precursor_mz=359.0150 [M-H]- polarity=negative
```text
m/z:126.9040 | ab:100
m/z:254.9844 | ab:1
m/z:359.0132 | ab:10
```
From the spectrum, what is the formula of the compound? C14H17IO3
Precursor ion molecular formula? C14H16IO3-
Key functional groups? ester, phenol, methoxy, benzene ring
Deduced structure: COC(=O)C(C)C(c1ccc(I)c(O)c1)C1CC1
Which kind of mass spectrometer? Orbitrap ID-X
Energy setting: NCE 30%
